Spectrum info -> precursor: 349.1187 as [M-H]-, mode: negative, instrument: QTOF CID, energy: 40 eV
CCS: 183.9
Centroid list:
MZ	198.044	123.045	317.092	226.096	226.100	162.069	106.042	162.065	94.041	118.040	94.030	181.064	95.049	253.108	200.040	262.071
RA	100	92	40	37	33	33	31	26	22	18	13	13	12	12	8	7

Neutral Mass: 350.1258
Formula: C15H19ClN6O2
Rdbe: 9
Smiles: c1(C(=O)N(C)C)cnc(N2CC(OC)C(c3c[nH]nn3)C2)c(Cl)c1
